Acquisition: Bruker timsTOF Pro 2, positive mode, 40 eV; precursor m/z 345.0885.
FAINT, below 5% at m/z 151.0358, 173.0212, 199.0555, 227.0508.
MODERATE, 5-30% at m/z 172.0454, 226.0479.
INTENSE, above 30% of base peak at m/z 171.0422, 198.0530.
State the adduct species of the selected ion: [M+H]+. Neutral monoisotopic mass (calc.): 344.0806. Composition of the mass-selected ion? C15H16F3N2O2S+. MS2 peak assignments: 226.0479 C11H7F3NO+, 198.0530 C10H7F3N+. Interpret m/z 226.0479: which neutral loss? C4H9NOS. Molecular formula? C15H15F3N2O2S. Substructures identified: amide; thioether; benzene ring; trifluoromethyl. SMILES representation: CCC(SCc1coc(-c2ccc(C(F)(F)F)cc2)n1)C(N)=O. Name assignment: 2-[({2-[4-(trifluoromethyl)phenyl]-1,3-oxazol-4-yl}methyl)sulfanyl]butanamide.
